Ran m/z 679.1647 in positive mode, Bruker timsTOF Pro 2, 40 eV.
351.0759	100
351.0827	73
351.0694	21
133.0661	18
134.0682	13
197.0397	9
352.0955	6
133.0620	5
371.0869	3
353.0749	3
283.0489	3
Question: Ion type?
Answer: [2M+Na]+
Question: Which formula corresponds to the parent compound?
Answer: C17H16N2O3S
Question: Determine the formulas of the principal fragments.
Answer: 133.0661 C9H9O+
Question: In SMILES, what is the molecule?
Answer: N#Cc1cccc(CS(=O)(=O)NC2c3ccccc3CC2O)c1
